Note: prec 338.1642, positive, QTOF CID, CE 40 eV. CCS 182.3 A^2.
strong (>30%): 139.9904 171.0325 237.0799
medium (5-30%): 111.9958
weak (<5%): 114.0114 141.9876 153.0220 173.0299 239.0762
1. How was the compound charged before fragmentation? [M+H]+
2. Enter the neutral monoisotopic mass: 337.1557
3. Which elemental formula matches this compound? C17H24ClN3O2
4. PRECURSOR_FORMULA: C17H25ClN3O2+
5. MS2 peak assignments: 237.0799 C12H14ClN2O+; 171.0325 C7H8ClN2O+; 139.9904 C6H3ClNO+; 111.9958 C5H3ClN+
6. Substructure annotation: amide, methoxy, tertiary amine, pyridine, pyrrolidine, aryl chloride
7. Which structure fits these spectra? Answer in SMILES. C(=O)(c1cncc(Cl)c1)N(C)C1CCCC1N1CCC(OC)C1
